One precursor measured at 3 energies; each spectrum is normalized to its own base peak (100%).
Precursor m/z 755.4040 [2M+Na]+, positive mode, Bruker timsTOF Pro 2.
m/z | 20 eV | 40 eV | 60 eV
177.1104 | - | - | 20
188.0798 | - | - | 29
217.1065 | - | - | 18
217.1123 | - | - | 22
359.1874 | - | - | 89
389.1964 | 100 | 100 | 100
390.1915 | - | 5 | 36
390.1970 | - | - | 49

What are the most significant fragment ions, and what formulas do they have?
217.1065 C9H14N4NaO+; 188.0798 C8H11N3NaO+; 177.1104 C7H14N4Na+
Molecular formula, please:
C21H26N4O2
Translate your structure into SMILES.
Cc1cc(C(=O)N(C)C2CN(C(=O)CC3CC3Cc3ccccc3)C2)[nH]n1
Which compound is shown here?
rac-N-(1-{2-[(1R,2R)-2-benzylcyclopropyl]acetyl}azetidin-3-yl)-N,3-dimethyl-1H-pyrazole-5-carboxamide
